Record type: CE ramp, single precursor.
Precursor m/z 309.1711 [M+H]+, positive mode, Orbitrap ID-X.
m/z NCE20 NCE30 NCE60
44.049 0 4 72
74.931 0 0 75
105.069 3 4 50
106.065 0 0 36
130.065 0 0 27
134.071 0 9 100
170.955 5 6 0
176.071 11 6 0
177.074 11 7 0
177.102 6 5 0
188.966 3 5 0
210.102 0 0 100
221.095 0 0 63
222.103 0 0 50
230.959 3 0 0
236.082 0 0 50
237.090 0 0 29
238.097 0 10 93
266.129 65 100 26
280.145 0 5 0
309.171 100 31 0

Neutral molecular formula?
C18H20N4O
SMILES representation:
c1(-c2c(C#N)c(N)nc3c2CN(C)CC3)ccccc1OCC
